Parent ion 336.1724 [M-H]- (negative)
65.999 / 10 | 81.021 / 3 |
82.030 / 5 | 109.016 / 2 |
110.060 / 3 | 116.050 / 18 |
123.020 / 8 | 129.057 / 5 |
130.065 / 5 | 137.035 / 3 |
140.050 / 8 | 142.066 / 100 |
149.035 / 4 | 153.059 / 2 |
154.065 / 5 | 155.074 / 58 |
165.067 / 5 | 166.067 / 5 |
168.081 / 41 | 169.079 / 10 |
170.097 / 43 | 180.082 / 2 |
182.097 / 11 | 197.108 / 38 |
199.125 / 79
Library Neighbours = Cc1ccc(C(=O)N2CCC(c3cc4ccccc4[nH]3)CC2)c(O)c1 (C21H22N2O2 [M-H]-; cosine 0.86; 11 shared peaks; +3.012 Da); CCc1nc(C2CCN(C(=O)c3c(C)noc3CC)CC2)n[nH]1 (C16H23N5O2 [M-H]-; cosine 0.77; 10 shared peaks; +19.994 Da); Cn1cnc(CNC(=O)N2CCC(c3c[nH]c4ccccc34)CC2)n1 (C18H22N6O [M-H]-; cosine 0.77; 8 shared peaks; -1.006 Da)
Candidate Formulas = C17H24FN3O3 (-1.5 ppm), C20H23N3O2 (+1.9 ppm), C15H21F2N7 (-8.8 ppm); 29 CHNOPSFCl formulas within 10 ppm
Formula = C20H23N3O2
Fragments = 199.125 C13H15N2-; 170.097 C12H12N-; 168.081 C12H10N-; 155.074 C11H9N-; 142.066 C10H8N-
Rdbe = 11
Smiles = C(=O)(c1c(CC)noc1C)N1CCC(c2cc3ccccc3[nH]2)CC1
Instrument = Bruker timsTOF Pro 2
Collision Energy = 60 eV
Ccs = 188.3
